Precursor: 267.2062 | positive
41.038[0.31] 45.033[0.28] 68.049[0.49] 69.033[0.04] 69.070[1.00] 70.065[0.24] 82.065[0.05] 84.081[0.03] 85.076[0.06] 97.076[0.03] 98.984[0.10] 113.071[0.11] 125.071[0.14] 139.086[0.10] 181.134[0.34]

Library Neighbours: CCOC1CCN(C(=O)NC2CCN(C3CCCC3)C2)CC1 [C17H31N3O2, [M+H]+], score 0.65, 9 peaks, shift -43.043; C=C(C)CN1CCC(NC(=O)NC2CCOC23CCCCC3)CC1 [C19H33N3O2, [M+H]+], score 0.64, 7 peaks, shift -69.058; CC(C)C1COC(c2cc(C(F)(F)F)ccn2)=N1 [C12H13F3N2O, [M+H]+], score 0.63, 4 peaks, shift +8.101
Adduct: [M+H]+
Neutral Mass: 266.1994
Formula: C15H26N2O2
Fragments: 181.134 C10H17N2O+; 69.070 C5H9+; 68.049 C4H6N+; 45.033 C2H5O+; 41.038 C3H5+
Smiles: CC(C)C1COC(C(C)(C)C2=NC(C(C)C)CO2)=N1
Instrument: Orbitrap ID-X
Collision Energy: NCE 60%
